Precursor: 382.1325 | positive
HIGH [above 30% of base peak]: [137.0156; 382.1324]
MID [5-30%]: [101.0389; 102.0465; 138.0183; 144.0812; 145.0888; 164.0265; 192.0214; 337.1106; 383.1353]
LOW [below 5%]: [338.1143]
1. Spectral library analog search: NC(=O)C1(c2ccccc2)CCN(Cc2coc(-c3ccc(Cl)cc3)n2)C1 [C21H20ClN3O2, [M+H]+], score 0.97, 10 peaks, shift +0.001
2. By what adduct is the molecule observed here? [M+H]+
3. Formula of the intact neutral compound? C21H20ClN3O2
4. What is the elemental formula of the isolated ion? C21H21ClN3O2+
5. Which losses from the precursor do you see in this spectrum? CH3NO (formamide (or NH3 + CO)) to 337.1106
6. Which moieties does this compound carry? amide, tertiary amine, benzene ring, pyrrolidine, aryl chloride
7. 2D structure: c1(-c2nc(CN3CCC(C(N)=O)(c4ccccc4)C3)co2)cccc(Cl)c1
8. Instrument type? Bruker timsTOF Pro 2
9. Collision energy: stepped 20/40/60 eV
10. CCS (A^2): 193.3
